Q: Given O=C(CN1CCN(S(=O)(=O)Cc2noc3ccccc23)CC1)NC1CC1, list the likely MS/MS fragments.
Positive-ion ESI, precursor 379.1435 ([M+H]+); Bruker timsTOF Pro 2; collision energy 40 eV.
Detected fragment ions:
294.091 999
132.045 210
99.092 124
98.085 166
97.077 64
83.061 23
Ion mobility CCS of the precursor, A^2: 190.8
